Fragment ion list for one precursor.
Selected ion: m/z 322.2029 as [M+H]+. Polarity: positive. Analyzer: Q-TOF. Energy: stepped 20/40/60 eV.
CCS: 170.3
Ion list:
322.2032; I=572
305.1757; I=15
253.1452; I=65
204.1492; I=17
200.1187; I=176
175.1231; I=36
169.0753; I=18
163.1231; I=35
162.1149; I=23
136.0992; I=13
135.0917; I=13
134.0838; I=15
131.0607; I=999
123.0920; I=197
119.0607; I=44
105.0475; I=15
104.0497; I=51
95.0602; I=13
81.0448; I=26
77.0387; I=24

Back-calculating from [M+H]+, 322.2029 - 1.0073 yields a neutral mass of 321.1956 Da.
Only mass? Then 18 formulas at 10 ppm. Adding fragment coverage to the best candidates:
C19H23N5 +0.9 ppm, 94%
C16H24FN5O -2.7 ppm, 93%
C18H28ClN3 -4.8 ppm, 81%
C16H27N5S -9.6 ppm, 91%
C11H24FN7O3 +9.8 ppm, 26%
Equal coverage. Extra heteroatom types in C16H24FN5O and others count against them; C19H23N5 stands (+0.9 ppm, RDBE 11).
How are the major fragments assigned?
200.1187 C12H14N3+, loss of C7H10N2
175.1231 C11H15N2+, loss of C8H9N3
163.1231 C10H15N2+, loss of C9H9N3
131.0607 C8H7N2+, loss of C11H17N3
123.0920 C7H11N2+, loss of C12H13N3
119.0607 C7H7N2+, loss of C12H17N3
104.0497 C7H6N+, loss of C12H18N4
Final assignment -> 2-[1-({imidazo[1,2-a]pyridin-5-yl}methyl)pyrrolidin-2-yl]-4,5,6,7-tetrahydro-1H-1,3-benzodiazole, C19H23N5, c1cnc2cccc(CN3CCCC3c3nc4c([nH]3)CCCC4)n12
